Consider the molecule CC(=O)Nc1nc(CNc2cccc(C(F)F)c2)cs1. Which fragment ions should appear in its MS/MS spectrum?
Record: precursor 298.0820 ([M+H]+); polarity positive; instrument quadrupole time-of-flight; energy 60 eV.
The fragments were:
69.0461 6
70.9952 22
86.0061 22 C3H4NS+
113.0176 100
118.0673 4
128.0488 4
130.0650 3
145.0764 37
180.0626 4
187.0330 5 C10H7N2S+
189.0483 7 C10H9N2S+
CCS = 163.6
